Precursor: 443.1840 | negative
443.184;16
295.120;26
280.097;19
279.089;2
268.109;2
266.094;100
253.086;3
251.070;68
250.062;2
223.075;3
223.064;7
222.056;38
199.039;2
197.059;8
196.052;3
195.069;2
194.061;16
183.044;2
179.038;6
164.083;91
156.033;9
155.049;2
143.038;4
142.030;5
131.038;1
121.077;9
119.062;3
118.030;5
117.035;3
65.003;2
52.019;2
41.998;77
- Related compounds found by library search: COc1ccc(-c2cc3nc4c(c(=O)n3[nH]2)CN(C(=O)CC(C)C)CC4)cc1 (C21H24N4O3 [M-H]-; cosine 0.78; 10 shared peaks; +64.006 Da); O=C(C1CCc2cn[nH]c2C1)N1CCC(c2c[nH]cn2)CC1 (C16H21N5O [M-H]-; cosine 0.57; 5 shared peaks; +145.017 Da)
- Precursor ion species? [M-H]-
- Empirical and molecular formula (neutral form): C24H24N6O3
- Inferred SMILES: COc1ccc(-c2cc3nc4c(c(=O)n3[nH]2)CN(C(=O)c2n[nH]c3c2CCCC3)CC4)cc1
- Instrument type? Orbitrap ID-X, MSn scans merged into one pseudo-MS2
- CE: stepped or merged NCE 20/40/45/60
